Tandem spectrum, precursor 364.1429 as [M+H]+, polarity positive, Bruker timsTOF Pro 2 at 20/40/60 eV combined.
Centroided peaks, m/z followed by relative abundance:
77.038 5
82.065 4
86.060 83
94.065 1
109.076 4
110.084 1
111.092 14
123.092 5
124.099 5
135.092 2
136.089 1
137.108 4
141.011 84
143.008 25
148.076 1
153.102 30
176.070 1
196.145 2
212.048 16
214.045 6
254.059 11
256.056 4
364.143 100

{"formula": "C18H22ClN3O3", "groups": "amide, phenol, benzene ring, morpholine, pyrazole, aryl chloride", "smiles": "Cc1nn(C)c(C)c1C1COCCN1C(=O)Cc1ccc(O)cc1Cl"}
